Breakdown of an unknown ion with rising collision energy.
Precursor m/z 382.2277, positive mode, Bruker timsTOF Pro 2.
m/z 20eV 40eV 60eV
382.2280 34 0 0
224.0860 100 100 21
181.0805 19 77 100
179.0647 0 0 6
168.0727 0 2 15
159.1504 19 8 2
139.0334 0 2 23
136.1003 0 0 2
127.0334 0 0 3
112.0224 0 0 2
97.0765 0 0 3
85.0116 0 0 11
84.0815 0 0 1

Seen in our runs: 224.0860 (C10H14N3OS+) tops the low-energy scan, 181.0805 (C9H13N2S+) tops the high-energy scan.
1. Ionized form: [M+H]+
2. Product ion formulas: 224.0860 C10H14N3OS+; 181.0805 C9H13N2S+; 168.0727 C8H12N2S+; 159.1504 C8H19N2O+; 139.0334 C6H7N2S+
3. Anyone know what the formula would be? C18H31N5O2S
4. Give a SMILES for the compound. CC(O)CN1CCN(C(=O)NCCc2csc(N3CCCC3)n2)CC1C
